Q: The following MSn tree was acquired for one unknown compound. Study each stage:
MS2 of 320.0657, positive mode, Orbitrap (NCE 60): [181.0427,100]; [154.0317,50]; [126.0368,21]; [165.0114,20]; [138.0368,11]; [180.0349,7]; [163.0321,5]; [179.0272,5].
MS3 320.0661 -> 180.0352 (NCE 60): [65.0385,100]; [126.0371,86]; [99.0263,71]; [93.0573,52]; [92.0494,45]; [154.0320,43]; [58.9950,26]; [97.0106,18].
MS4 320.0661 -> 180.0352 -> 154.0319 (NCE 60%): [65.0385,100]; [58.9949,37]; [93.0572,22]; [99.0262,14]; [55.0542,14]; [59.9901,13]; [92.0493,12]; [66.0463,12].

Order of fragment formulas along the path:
C15H12F2N3OS+ -(C7H4F2N)-> C8H8N2OS+ -(CN)-> C7H8NOS+
- Precursor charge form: [M+H]+
- What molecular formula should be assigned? C15H11F2N3OS
- SMILES: Cc1sc2ncn(N=Cc3c(F)cccc3F)c(=O)c2c1C
